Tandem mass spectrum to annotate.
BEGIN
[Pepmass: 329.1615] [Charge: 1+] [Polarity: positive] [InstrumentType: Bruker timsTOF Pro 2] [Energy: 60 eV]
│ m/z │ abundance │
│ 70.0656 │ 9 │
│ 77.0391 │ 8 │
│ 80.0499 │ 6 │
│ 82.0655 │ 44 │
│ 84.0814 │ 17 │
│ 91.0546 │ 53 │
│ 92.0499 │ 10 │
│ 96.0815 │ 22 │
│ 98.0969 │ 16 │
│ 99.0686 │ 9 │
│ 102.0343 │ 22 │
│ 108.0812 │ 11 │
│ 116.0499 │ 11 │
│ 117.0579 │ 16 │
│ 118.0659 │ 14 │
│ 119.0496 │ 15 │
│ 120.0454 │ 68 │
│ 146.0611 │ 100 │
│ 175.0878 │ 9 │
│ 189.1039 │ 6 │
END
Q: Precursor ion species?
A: [M+H]+
Q: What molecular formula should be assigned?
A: C17H20N4O3
Q: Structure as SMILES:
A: c1(C)noc(C2CN(CCOc3ccccc3C#N)CC(C)O2)n1
